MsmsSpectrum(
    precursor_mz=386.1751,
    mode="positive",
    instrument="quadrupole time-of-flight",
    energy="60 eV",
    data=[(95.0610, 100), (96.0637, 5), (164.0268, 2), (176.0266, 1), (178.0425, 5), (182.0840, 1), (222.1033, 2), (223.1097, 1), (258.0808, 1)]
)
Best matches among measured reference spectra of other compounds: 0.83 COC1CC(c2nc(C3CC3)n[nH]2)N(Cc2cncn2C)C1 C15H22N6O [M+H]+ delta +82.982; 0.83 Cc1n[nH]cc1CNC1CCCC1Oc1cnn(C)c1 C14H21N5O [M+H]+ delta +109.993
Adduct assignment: [M+H]+
Write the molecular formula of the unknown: C20H24ClN5O
Report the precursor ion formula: C20H25ClN5O+
For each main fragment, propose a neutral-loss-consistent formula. 95.0610 C5H7N2+
Resolved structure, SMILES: Cn1cc(CN2CCCN(C(=O)Cc3c[nH]c4ccc(Cl)cc34)CC2)cn1
